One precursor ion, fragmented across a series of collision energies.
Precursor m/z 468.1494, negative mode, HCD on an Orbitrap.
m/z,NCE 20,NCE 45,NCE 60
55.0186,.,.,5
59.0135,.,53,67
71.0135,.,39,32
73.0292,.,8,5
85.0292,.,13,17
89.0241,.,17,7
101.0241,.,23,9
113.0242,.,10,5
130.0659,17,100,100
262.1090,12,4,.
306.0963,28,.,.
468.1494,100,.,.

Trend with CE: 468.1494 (C21H26NO11-) dominant early, 130.0659 (C9H8N-) dominant late.
Question: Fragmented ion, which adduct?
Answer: [M-H]-
Question: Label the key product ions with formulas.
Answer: 306.0963 C15H16NO6-, 262.1090 C14H16NO4-, 130.0659 C9H8N-, 113.0242 C5H5O3-, 101.0241 C4H5O3-, 89.0241 C3H5O3-, 85.0292 C4H5O2-, 71.0135 C3H3O2-
Question: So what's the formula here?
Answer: C21H27NO11
Question: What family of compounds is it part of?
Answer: Indolyl carboxylic acids and derivatives
Question: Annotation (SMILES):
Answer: O=C(O)Cc1cn(C2OCC(O)C(O)C2OC2OC(CO)C(O)C(O)C2O)c2ccccc12
